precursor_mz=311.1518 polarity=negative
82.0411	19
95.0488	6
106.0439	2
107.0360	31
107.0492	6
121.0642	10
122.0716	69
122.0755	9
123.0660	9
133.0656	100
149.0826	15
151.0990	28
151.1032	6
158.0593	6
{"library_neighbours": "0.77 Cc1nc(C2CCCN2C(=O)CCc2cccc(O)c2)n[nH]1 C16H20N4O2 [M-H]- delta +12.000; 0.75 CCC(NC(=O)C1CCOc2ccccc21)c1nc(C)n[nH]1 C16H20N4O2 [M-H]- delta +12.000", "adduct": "[M-H]-", "candidate_formulas": "C17H20N4O2 (+1.4 ppm), C9H24N6O4S (+3.5 ppm), C9H25ClN8S (-6.6 ppm); 30 CHNOPSFCl formulas within 10 ppm", "formula": "C17H20N4O2", "smiles": "Cc1nc(C2CCCN2C(=O)C2COc3ccccc3C2)n[nH]1", "instrument": "Bruker timsTOF Pro 2", "collision_energy": "60 eV", "ccs": "174.9"}
